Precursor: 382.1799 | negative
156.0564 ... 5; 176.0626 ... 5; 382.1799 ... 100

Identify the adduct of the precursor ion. [M-H]-. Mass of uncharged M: 383.1870. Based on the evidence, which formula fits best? C19H22FN7O. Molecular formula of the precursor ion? C19H21FN7O-. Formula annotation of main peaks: 176.0626 C9H7FN3-, 156.0564 C9H6N3-. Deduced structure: Cc1nc(C(=O)N(C)C)nc(N2CCC(Nc3ncc(C#N)cc3F)C2)c1C. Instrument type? Orbitrap ID-X. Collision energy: NCE 20.
